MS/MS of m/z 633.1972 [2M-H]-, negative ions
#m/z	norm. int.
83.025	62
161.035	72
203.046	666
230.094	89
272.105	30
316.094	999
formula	C15H15N3O5
precursor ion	C30H29N6O10-
fragments	316.094 C15H14N3O5-; 272.105 C14H14N3O3-; 230.094 C12H12N3O2-; 83.025 C3H3N2O-
smiles	Cc1nc(-c2cccc(C(=O)N3CCOCC3C(=O)O)c2)no1
instrument	Bruker timsTOF Pro 2
collision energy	stepped 20/40/60 eV
ccs	229.3
